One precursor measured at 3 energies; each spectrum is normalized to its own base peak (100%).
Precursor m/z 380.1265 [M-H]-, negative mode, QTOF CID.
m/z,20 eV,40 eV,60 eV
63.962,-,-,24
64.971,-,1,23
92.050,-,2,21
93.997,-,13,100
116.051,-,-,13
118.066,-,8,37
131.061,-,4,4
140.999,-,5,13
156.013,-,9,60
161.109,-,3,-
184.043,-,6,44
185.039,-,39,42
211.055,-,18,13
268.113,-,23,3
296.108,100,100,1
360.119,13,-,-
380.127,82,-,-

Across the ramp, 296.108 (C13H18N3O3S-) is the base peak at the low end and 93.997 (CH4NO2S-) at the high end.
Note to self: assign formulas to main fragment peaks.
360.119 C15H20F2N3O3S-, 296.108 C13H18N3O3S-, 268.113 C12H18N3O2S-, 211.055 C9H11N2O2S-, 185.039 C7H9N2O2S-, 184.043 C8H10NO2S-, 156.013 C6H6NO2S-, 118.066 C8H8N-
Identify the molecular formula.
C15H22F3N3O3S
Give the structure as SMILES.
CNS(=O)(=O)c1ccccc1N1CCN(CC(O)CC(F)(F)F)CC1
